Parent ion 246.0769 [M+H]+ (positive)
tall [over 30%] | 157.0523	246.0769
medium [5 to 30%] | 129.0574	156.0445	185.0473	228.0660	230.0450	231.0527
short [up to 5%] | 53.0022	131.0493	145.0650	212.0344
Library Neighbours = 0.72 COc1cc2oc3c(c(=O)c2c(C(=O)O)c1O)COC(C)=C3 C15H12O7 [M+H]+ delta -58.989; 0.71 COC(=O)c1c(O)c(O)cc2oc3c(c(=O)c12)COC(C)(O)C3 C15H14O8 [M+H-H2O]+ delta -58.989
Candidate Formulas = C8H14F3NO2S (-0.5 ppm), C7H17Cl2N3O2 (-0.6 ppm), C14H7N5 (-2.1 ppm), C13H11NO4 (+3.3 ppm); 9 CHNOPSFCl formulas within 5 ppm
Formula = C13H11NO4
Precursor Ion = C13H12NO4+
Fragments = 231.0527 C12H9NO4+, 230.0450 C12H8NO4+, 228.0660 C13H10NO3+, 212.0344 C12H6NO3+, 185.0473 C11H7NO2+, 157.0523 C10H7NO+, 156.0445 C10H6NO+
Smiles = COc1ccccc1-c1ccc(C(=O)O)c(=O)[nH]1
Instrument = Orbitrap ID-X
Collision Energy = stepped or merged NCE 20/45/60
